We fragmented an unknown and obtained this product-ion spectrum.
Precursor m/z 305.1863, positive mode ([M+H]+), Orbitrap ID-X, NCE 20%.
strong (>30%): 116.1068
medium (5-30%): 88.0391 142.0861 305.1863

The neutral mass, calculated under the [M+H]+ assumption, is 305.1863 - 1.0073 = 304.1790 Da.
Searched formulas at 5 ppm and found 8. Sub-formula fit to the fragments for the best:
C17H24N2O3 +1.1 ppm, 100%
C10H24N8OS -1.2 ppm, 93%
C14H25FN2O4 -2.7 ppm, 100%
C12H25ClN6O +3.9 ppm, 89%
C11H25N6O2P +4.5 ppm, 100%
Fragment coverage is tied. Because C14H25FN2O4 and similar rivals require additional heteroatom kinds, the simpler C17H24N2O3 is chosen (+1.1 ppm; RDBE 7).
Product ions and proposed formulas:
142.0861 C7H12NO2+, loss of C10H13NO
116.1068 C6H14NO+, loss of C11H11NO2
88.0391 C3H6NO2+, loss of C14H19NO
Product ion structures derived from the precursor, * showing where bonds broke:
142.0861 *C(=O)N1CCOCCC1C
116.1068 *N1CCOCCC1C
It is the C17H24N2O3 compound drawn as CC1CCOCCN1C(=O)Nc1cccc2c1OC(C)(C)C2.
